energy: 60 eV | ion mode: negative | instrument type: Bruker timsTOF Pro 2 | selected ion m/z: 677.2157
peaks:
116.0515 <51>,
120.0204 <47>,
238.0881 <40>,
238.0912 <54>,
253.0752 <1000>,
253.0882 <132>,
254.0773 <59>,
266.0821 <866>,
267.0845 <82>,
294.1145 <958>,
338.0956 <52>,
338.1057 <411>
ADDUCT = [2M-H]-
FORMULA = C19H17NO5
FRAGMENTS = 338.1057 C19H16NO5-, 294.1145 C18H16NO3-, 266.0821 C16H12NO3-, 238.0881 C15H12NO2-, 120.0204 C7H4O2-, 116.0515 C8H6N-
SMILES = O=C(O)c1ccc2c(c1)CCN2C(=O)c1ccc2c(c1)OCCCO2
